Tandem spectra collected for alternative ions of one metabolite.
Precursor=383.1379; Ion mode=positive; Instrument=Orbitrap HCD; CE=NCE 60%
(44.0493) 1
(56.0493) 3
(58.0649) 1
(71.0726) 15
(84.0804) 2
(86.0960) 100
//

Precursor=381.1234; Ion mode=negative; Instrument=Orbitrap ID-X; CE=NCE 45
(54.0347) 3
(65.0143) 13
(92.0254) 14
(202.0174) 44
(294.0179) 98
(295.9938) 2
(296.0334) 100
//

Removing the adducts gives 382.1306 from 383.1379 as [M+H]+, 382.1307 from 381.1234 as [M-H]-.
Q: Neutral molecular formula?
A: C19H19ClN6O
Q: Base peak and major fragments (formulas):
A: from the [M+H]+ precursor, 86.0960 C5H12N+, 71.0726 C4H9N+, 56.0493 C3H6N+
Q: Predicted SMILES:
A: N#Cc1ncc(Nc2cc3cccc(Cl)c3cn2)nc1OC(C)CN(C)C
